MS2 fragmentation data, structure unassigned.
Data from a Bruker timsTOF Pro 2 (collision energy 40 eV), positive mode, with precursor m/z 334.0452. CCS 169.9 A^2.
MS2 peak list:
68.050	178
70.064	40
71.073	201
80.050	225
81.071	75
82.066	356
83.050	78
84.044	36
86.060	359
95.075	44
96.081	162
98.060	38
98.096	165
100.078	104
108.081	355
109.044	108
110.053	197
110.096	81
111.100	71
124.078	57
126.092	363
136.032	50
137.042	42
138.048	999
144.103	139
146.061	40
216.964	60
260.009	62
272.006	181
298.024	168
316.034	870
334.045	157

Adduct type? [M+H]+. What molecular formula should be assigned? C13H17BrFNO3. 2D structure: N1(CCOc2cc(F)cc(Br)c2)CC(O)CC1CO. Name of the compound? (3S,5S)-1-[2-(3-bromo-5-fluorophenoxy)ethyl]-5-(hydroxymethyl)pyrrolidin-3-ol.
